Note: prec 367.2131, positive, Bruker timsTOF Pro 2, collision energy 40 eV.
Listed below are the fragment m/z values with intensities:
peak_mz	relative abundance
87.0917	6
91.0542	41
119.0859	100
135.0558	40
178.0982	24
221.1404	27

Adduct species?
[M+H]+
Q: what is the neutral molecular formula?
C21H26N4O2
Putative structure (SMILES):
CC(C)(C(=O)N1CCN(C(=O)c2cc(C3CC3)[nH]n2)CC1)c1ccccc1
